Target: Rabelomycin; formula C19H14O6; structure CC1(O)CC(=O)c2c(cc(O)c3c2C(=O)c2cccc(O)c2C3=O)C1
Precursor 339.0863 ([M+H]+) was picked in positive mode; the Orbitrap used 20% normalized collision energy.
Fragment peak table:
<mz>297.0763 307.0608 321.0761 339.0863</mz>
<height>68 11 100 73</height>
